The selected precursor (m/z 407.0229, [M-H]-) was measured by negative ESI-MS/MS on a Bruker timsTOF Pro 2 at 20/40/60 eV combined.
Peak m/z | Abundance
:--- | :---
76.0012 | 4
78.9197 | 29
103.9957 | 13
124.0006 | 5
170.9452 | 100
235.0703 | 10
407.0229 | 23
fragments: 235.0703 C9H10F3N2O2-; 170.9452 C6H4BrO-; 124.0006 C3HF3NO-; 103.9957 C3F2NO-; 78.9197 Br-
formula: C15H16BrF3N2O3
groups: amide; benzene ring; piperidine; trifluoromethyl; aryl bromide
smiles: O=C(NCC(F)(F)F)C(=O)N1CCC(Oc2cccc(Br)c2)CC1
